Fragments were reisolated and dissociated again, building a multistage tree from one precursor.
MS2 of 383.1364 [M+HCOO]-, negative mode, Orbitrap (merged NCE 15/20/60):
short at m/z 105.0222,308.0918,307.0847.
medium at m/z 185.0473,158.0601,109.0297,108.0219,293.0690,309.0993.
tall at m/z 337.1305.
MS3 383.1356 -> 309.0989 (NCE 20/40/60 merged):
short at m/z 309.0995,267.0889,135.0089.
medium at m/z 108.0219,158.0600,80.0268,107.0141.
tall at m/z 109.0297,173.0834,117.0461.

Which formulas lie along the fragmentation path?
C19H19N4O5- -(C3H6O2)-> C16H13N4O3-
Formula: C18H18N4O3
Smiles: CCOc1ccc(C(=O)Nc2cccc(-c3ncn[nH]3)c2)cc1OC
